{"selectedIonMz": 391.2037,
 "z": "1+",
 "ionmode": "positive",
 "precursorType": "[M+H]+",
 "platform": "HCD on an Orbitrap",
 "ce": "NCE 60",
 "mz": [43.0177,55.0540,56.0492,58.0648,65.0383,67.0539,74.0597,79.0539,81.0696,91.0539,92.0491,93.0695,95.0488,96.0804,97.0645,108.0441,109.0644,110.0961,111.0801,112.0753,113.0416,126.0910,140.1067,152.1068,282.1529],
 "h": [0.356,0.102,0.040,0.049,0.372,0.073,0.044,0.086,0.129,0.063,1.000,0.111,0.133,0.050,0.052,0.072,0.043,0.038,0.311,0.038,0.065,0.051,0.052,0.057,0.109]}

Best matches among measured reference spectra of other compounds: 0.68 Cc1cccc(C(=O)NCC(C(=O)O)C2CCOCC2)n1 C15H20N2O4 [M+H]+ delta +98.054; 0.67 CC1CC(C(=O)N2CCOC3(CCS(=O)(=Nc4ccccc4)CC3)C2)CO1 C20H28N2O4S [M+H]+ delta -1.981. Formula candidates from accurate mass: C19H32FO5P (-1.8 ppm), C21H30N2O3S (-3.3 ppm), C13H31FN4O6S (+4.1 ppm), C17H31F4O3P (+4.4 ppm); 42 CHNOPSFCl formulas within 5 ppm. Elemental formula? C21H30N2O3S. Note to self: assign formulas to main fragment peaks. 111.0801 C7H11O+; 95.0488 C6H7O+; 92.0491 C6H6N+; 65.0383 C5H5+; 43.0177 C2H3O+. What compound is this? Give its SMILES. CC12CC(CN3CCOC4(CCS(=O)(=Nc5ccccc5)CC4)C3)(CO1)C2.
